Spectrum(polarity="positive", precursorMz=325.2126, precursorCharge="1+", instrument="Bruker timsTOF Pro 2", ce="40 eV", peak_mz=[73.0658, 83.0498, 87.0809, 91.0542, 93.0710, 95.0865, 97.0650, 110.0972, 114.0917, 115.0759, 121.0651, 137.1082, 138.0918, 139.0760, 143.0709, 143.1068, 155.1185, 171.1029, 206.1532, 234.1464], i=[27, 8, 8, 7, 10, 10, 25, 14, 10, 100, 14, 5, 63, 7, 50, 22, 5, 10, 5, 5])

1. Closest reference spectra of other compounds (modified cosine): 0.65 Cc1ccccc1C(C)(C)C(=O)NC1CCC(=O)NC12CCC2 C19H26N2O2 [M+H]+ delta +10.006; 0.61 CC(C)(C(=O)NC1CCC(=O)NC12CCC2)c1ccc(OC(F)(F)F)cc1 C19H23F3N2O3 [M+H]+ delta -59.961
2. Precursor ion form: [M+H]+
3. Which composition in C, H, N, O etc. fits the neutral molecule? C17H28N2O4
4. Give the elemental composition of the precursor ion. C17H29N2O4+
5. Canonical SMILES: C1(=O)CCC(NC(=O)CC(C)(C)CC(=O)OCC)C(C2CC2)N1
